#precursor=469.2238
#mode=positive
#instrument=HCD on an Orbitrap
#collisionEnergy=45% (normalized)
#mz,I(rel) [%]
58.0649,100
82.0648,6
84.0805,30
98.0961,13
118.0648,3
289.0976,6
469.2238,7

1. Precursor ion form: [M+H]+
2. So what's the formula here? C28H28N4O3
3. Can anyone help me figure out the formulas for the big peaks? 58.0649 C3H8N+
4. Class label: Phenylpropanoids and polyketides / Macrolactams
5. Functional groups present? imide, tertiary amine, benzene ring, indole
6. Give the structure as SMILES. CN(C)CC1CCn2cc(c3ccccc32)C2=C(C(=O)NC2=O)c2cn(c3ccccc23)CCO1
7. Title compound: Ruboxistaurin
